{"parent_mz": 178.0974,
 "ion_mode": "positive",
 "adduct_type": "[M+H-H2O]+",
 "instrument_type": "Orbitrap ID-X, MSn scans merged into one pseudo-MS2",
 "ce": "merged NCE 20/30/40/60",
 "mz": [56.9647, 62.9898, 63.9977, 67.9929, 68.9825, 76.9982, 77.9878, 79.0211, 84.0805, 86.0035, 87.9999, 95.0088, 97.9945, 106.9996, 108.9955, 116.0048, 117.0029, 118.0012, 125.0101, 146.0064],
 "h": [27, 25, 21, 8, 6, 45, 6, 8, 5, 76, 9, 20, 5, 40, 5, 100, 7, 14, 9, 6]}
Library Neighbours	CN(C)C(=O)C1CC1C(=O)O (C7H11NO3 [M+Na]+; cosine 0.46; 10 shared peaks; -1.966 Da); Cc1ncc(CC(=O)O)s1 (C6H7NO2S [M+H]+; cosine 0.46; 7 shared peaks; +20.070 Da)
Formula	C9H13N3O2
Precursor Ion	C9H12N3O+
Groups	carboxylic acid, tertiary amine, pyrrolidine, pyrazole
Smiles	CN1CCCC1c1cc(C(=O)O)n[nH]1
